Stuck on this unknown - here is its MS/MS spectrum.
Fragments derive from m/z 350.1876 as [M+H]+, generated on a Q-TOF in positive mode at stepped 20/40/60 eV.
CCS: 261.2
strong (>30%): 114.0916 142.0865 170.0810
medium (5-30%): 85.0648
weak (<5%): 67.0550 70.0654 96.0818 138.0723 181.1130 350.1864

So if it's [M+H]+, the molecule itself is 350.1876 - 1.0073 = 349.1803 Da.
Tolerance 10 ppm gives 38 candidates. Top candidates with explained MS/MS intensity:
C18H24FN3O3 +0.4 ppm, 100%
C15H25F2N3O4 -2.8 ppm, 100%
C11H21F2N9O2 +4.9 ppm, 100%
Product-ion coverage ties C18H24FN3O3 with C15H25F2N3O4; formula assigned as C18H24FN3O3 (+0.4 ppm, RDBE 8).
Fragment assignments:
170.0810 C8H12NO3+, loss of C10H13FN2
142.0865 C7H12NO2+, loss of C11H13FN2O
114.0916 C6H12NO+, loss of C12H13FN2O2
85.0648 C5H9O+, loss of C13H16FN3O2
70.0654 C4H8N+, loss of C14H17FN2O3
Compound: c1(N2CCN(C(=O)CN3CCCCC(O)C3=O)CC2)ccc(F)cc1; Formula: C18H24FN3O3
